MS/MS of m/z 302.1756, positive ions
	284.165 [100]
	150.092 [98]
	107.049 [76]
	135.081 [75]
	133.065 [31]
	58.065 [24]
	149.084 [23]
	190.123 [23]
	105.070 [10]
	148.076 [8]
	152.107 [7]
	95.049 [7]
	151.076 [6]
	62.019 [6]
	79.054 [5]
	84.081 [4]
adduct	[M+H]+
formula	C18H23NO3
fragments	284.165 C18H22NO2+, 190.123 C12H16NO+, 150.092 C9H12NO+, 149.084 C9H11NO+, 135.081 C9H11O+, 133.065 C9H9O+, 107.049 C7H7O+, 58.065 C3H8N+
neutral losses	H2O (water) to 284.165
class	Phenylpropanes
smiles	CC(COc1ccccc1)NC(C)C(O)c1ccc(O)cc1
name	isoxsuprine
instrument	Orbitrap ID-X
collision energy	30% (normalized)
